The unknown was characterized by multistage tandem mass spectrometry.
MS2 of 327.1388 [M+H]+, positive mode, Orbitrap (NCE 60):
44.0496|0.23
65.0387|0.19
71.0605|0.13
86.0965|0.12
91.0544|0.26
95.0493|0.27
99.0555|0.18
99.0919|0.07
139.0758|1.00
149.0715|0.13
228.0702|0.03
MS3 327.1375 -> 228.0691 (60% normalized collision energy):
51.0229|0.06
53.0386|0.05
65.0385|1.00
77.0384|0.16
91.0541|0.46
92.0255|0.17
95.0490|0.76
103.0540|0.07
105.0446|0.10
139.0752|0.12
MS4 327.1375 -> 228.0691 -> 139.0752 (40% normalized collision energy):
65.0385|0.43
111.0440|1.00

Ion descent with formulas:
C15H23N2O4S+ -(C5H9NO)-> C10H14NO3S+
Question: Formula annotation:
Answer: C15H22N2O4S
Question: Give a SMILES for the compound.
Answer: CCOc1cccc(S(=O)(=O)N2CCN(C(C)C)C(=O)C2)c1
